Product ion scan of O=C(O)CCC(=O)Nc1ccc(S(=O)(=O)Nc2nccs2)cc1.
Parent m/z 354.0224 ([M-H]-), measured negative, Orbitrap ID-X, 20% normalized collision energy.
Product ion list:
- MAJOR [>30%]: 254.005
- MODERATE [5-30%]: 354.021; 192.066; 97.994
- MINOR [<5%]: 155.005; 99.008
